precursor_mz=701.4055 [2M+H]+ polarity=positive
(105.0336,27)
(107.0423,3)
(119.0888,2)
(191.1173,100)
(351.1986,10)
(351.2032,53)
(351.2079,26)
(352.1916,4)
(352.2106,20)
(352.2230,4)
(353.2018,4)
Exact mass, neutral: 350.1994. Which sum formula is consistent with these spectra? C22H26N2O2. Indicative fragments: 105.0336 = benzoyl. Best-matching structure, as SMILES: C(=O)(CCc1ccc(C)cc1C)N1CCN(C(=O)c2ccccc2)CC1. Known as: 1-(4-benzoylpiperazin-1-yl)-3-(2,4-dimethylphenyl)propan-1-one. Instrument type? Bruker timsTOF Pro 2. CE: 40 eV. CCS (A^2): 279.1.
